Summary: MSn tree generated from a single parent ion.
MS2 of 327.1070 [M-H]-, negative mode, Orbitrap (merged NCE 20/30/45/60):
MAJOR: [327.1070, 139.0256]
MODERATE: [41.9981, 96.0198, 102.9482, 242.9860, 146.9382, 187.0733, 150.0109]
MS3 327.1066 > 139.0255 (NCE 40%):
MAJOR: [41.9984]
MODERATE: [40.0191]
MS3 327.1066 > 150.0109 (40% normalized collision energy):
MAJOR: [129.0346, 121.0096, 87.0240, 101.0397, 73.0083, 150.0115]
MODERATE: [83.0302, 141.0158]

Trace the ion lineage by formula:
C14H14F3N4O2- -(C10H11F3)-> C4H3N4O2-
1. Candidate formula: C14H15F3N4O2
2. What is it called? 2-methyl-N-[(5-oxo-4,5-dihydro-1H-1,2,4-triazol-3-yl)methyl]-2-[3-(trifluoromethyl)phenyl]propanamide
3. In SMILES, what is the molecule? CC(C)(C(=O)NCc1n[nH]c(=O)[nH]1)c1cccc(C(F)(F)F)c1
